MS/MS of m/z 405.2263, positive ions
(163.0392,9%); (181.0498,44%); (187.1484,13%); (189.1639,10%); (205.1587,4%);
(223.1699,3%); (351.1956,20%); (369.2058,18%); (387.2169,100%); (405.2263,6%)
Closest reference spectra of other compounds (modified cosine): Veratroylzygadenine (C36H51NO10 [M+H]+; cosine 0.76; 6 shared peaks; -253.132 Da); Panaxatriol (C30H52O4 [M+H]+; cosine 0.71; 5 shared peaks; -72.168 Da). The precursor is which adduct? [M+H]+. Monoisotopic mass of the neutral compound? 404.2199. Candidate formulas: C23H32O6 (-2.1 ppm), C14H34FN4O6P (-2.4 ppm), C18H36Cl2F2N2O (+4.3 ppm); 40 CHNOPSFCl formulas within 5 ppm. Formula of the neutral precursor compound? C23H32O6. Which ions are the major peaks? 387.2169 C23H31O5+, 351.1956 C23H27O3+, 181.0498 C9H9O4+. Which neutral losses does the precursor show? H2O (water) to 387.2169. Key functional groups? aldehyde; phenol; alcohol; benzene ring. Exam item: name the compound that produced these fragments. Mer NF5003B. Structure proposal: CC1CCC2C(C)(C)C(O)C(O)CC2(C)C12Cc1c(O)cc(CO)c(C=O)c1O2. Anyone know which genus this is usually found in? Stachybotrys. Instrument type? Orbitrap ID-X. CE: NCE 20.
